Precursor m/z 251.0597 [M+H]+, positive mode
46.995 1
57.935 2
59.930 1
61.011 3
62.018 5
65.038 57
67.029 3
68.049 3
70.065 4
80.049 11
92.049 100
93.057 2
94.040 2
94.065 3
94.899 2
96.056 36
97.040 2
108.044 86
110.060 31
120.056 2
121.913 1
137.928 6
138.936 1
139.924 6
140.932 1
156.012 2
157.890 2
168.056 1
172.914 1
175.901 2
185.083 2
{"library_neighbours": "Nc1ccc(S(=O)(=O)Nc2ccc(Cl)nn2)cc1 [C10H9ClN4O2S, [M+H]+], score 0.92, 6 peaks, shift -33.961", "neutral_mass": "250.0524", "formula": "C10H10N4O2S", "fragments": "96.056 C4H6N3+; 92.049 C6H6N+", "class": "Benzenoids > Benzene and substituted derivatives > Benzenesulfonamides", "name": "sulfadiazine", "smiles": "Nc1ccc(S(=O)(=O)Nc2ncccn2)cc1", "instrument": "Orbitrap ID-X", "collision_energy": "NCE 60"}
